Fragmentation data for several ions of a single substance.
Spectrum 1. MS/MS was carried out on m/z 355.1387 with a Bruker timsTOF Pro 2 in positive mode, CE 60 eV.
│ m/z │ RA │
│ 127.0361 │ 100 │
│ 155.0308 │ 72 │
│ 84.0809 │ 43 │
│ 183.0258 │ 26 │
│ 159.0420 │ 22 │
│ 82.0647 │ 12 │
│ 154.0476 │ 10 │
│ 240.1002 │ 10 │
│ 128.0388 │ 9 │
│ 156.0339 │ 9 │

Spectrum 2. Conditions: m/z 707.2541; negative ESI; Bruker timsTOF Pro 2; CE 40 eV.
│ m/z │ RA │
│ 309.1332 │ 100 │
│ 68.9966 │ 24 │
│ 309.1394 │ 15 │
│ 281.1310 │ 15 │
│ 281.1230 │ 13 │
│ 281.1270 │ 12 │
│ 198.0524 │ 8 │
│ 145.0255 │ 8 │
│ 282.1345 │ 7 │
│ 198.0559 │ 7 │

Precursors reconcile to 354.1314 from 355.1387 as [M+H]+, 354.1307 from 707.2541 as [2M-H]-.
{"formula": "C16H17F3N4O2", "fragments": "from the [2M-H]- precursor, 309.1332 C15H16F3N4-, 68.9966 CF3-", "smiles": "O=C(O)C(c1ccccc1C(F)(F)F)N1CCCC(n2ccnn2)C1"}
